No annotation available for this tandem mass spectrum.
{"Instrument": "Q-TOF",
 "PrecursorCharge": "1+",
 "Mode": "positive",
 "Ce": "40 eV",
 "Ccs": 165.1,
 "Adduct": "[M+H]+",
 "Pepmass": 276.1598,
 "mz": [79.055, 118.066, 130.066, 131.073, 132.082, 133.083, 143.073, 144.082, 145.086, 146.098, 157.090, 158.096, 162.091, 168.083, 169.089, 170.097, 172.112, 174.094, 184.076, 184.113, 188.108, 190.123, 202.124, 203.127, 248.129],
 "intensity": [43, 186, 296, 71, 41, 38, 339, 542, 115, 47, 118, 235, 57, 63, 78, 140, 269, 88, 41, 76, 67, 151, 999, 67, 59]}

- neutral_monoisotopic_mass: 275.1521
- Major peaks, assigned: 202.124 C13H16NO+, 144.082 C10H10N+, 143.073 C10H9N+
- What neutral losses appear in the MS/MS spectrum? C3H6O2 (C3H6O2 (methyl acetate or propionic acid)) to 202.124
- Elemental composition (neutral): C16H21NO3
- Substructure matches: amide, benzene ring
- Tentative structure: CCOCC(=O)N1CC2(CCOCC2)c2ccccc21
